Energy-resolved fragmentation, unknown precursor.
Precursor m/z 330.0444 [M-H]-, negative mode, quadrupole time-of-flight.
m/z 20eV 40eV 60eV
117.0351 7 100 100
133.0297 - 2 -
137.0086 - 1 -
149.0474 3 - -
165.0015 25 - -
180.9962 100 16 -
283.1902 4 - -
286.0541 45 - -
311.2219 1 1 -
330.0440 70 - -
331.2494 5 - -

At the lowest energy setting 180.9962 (C8H5O3S-) is the base peak; at the highest, 117.0351 (C8H5O-) is.
FRAGMENTS: 286.0541 C15H12NO3S-; 180.9962 C8H5O3S-; 165.0015 C8H5O2S-; 117.0351 C8H5O-
FORMULA: C16H13NO5S
SMILES: CN(c1ccc(C(=O)O)cc1)S(=O)(=O)c1cc2ccccc2o1
